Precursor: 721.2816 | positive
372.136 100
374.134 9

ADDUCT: [2M+Na]+
FORMULA: C17H23N3O3S
RDBE: 8
INSTRUMENT: Bruker timsTOF Pro 2
COLLISION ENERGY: stepped 20/40/60 eV
CCS: 263.5
